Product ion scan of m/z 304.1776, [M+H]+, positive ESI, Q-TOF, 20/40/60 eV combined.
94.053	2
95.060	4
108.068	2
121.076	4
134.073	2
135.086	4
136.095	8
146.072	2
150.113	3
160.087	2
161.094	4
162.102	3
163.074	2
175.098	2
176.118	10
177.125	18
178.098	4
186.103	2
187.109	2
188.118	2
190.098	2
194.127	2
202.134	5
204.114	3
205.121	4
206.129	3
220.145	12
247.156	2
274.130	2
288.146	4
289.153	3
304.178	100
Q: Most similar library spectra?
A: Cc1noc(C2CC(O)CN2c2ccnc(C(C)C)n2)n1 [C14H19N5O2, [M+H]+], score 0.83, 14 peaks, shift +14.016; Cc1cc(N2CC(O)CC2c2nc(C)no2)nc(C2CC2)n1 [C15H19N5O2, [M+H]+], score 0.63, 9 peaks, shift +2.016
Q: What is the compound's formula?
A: C15H21N5O2
Q: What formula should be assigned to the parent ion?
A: C15H22N5O2+
Q: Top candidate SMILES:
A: c1(C)noc(C2CC(O)CN2c2ccnc(C(C)(C)C)n2)n1
